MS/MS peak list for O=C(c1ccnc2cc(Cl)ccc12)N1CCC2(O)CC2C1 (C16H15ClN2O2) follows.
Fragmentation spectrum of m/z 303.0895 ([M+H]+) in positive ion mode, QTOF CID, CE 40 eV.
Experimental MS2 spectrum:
**0-5%** 162.0109 [C9H5ClN+] 190.0067 [C10H5ClNO+] 191.0378 [C10H8ClN2+] 207.0329 [C10H8ClN2O+] 303.0909 [C16H16ClN2O2+]
**5-30%** 177.0347 191.0139
**30-100%** 163.0187 219.0325 [C11H8ClN2O+]
Collision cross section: 170.9
